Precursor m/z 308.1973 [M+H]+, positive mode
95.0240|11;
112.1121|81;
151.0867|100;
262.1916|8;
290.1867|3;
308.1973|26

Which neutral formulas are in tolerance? C16H25N3O3 (+1.4 ppm), C13H26FN3O4 (-2.3 ppm), C10H26N7O2P (+4.8 ppm); 8 CHNOPSFCl formulas within 5 ppm. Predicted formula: C16H25N3O3. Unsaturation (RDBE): 6. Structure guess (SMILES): CC(C)(C)n1cc(C(=O)NC2(C(=O)O)CCCCCC2)cn1. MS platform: Orbitrap ID-X. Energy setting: 15% (normalized).
